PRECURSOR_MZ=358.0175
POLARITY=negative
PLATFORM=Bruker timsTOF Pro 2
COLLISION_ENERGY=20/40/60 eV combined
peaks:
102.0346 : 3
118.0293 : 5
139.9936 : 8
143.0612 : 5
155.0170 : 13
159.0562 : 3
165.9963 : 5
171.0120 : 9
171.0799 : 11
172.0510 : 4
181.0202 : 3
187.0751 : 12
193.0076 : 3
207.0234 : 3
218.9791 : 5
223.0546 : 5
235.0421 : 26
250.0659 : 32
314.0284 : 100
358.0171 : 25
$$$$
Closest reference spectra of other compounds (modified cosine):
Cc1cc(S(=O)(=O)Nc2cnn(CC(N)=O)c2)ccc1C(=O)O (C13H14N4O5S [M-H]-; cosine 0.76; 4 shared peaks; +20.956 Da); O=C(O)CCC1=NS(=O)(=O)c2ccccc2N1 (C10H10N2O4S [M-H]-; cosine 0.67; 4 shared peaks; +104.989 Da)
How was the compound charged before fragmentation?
[M-H]-
Neutral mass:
359.0246
Which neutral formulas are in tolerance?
C12H13N3O6S2 (+0.6 ppm), C23H6ClN3 (-0.7 ppm), C12H8ClF2N5O4 (+4.1 ppm), C9H14ClF4NO5S (+8.5 ppm); 141 CHNOPSFCl formulas within 10 ppm
Empirical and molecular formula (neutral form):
C12H13N3O6S2
Fragment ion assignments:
314.0284 C11H12N3O4S2-; 155.0170 C7H7O2S-; 139.9936 C4H2N3OS-
Structural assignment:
Cn1ncc(NS(=O)(=O)c2ccc(S(C)(=O)=O)cc2)c1C(=O)O
